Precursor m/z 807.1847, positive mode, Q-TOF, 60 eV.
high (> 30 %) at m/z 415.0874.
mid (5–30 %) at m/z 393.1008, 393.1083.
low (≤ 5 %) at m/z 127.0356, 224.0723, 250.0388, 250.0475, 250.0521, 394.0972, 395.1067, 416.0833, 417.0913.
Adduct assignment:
[2M+Na]+
Assigned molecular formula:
C22H14F2N2O3
Unsaturation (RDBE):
16
Contained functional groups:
amide; imide; benzene ring; aryl fluoride
Any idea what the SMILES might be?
O=C(NCc1cc(F)ccc1F)c1cccc(N2C(=O)c3ccccc3C2=O)c1
